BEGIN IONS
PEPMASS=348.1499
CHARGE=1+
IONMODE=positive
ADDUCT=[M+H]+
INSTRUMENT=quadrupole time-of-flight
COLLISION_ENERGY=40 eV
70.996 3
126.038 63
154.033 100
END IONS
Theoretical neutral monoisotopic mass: 347.1416
What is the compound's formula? C16H21N5O2S
Product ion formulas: 154.033 C7H8NOS+; 126.038 C6H8NS+
What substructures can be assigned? amide; methoxy; piperazine; thiazole; pyrimidine
Molecular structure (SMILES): CCc1nc(C)c(C(=O)N2CCN(c3nccc(OC)n3)CC2)s1
